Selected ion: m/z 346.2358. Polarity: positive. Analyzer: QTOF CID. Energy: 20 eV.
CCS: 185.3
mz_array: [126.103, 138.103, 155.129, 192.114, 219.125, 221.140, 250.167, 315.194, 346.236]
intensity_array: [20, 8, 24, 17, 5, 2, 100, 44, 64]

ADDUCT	[M+H]+
PRECURSOR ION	C17H28N7O+
FORMULA	C17H27N7O
GROUPS	lactam, secondary amine, pyrazole
SMILES	Cc1c(C2C(NCc3nnc(C(C)C)n3C)CC(=O)N2C)cnn1C
